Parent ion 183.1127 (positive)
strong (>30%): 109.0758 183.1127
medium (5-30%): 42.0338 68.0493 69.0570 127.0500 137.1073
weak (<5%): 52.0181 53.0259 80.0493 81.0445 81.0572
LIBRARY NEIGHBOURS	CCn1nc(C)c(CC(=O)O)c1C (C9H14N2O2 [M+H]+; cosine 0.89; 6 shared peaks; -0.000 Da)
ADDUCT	[M+H]+
NEUTRAL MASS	182.1055
CANDIDATE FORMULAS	C9H14N2O2 (-0.6 ppm), C4H15ClN6 (+4.1 ppm)
FORMULA	C9H14N2O2
PRECURSOR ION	C9H15N2O2+
FRAGMENTS	137.1073 C8H13N2+, 109.0758 C6H9N2+, 81.0445 C4H5N2+
SMILES	Cc1n[nH]c(C)c1CC(C)C(=O)O
INSTRUMENT	Orbitrap ID-X, MSn scans merged into one pseudo-MS2
COLLISION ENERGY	NCE 20/30/40/60 merged
